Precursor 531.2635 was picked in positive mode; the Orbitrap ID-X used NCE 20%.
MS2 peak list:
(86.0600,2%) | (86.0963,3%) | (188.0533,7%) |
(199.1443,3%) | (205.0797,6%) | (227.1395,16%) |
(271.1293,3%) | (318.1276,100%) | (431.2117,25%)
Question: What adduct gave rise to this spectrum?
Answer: [M+H]+
Question: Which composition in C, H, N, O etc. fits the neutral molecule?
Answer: C27H38N4O5S
Question: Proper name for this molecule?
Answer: (S,R,S)-AHPC-Boc
Question: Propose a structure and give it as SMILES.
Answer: Cc1ncsc1-c1ccc(CNC(=O)C2CC(O)CN2C(=O)C(NC(=O)OC(C)(C)C)C(C)(C)C)cc1
